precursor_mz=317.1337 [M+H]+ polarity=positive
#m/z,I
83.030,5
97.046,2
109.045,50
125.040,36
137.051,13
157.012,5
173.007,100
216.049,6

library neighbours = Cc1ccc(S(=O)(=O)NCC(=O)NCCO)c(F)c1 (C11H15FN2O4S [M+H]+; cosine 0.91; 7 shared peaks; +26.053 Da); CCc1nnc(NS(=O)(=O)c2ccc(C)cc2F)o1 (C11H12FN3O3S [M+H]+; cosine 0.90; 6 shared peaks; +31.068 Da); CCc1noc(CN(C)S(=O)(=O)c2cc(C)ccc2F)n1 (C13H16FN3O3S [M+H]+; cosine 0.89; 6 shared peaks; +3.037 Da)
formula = C14H21FN2O3S
smiles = c1c(C)ccc(S(=O)(=O)NC(C)C(=O)NC(C)CC)c1F
instrument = Bruker timsTOF Pro 2
collision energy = 40 eV
ccs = 173.3
